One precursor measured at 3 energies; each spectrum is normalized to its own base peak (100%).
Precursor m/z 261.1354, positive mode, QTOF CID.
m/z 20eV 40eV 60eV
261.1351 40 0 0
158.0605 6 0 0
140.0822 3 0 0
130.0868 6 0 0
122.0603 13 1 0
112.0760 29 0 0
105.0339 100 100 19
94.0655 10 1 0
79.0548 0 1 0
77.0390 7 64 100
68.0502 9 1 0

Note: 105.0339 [C7H5O+] is the top peak at low CE, replaced by 77.0390 [C6H5+] once the energy is high.
- Ionization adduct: [M+H]+
- List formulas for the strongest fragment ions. 122.0603 C7H8NO+, 105.0339 C7H5O+, 77.0390 C6H5+
- What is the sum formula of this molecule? C13H16N4O2
- What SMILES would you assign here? n1nc(CNC(=O)c2ccccc2)cn1CC(C)O
